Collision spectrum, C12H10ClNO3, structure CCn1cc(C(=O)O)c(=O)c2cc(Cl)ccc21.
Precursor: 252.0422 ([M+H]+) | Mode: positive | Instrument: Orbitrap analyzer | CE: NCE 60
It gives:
84.081:6 99.000:3 103.054:3 123.000:14 130.065:6 131.073:7 132.044:2 138.010:17 143.073:12[C10H9N+] 150.010:100[C8H5ClN+] 162.010:26[C9H5ClN+] 163.018:6 166.042:4[C9H9ClN+] 178.005:61[C9H5ClNO+] 190.042:2[C11H9ClN+] 191.013:4[C10H6ClNO+] 206.000:5[C10H5ClNO2+] 206.037:4[C11H9ClNO+] 224.011:55[C10H7ClNO3+] 252.042:12[C12H11ClNO3+]
